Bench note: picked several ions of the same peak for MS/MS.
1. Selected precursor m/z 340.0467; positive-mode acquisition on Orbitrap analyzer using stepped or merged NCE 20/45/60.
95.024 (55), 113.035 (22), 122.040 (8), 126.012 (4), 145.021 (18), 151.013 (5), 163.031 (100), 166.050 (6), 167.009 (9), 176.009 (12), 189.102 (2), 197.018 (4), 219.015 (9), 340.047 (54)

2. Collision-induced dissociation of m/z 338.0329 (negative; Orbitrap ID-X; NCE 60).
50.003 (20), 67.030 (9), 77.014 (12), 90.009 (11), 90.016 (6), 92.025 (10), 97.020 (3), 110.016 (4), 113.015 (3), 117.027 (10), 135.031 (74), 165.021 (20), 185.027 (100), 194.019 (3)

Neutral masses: 339.0394 from 340.0467 as [M+H]+, 339.0402 from 338.0329 as [M-H]-.
1. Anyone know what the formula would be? C13H8F3N5OS
2. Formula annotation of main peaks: from the [M-H]- precursor, 117.027 C4H3F2N2-; 92.025 C4H2N3-; 90.009 C4N3-; 77.014 C4HN2-; 50.003 C3N-
3. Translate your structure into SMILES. O=C(Nc1nc(-c2ccc(F)cc2)ns1)c1ccn(C(F)F)n1
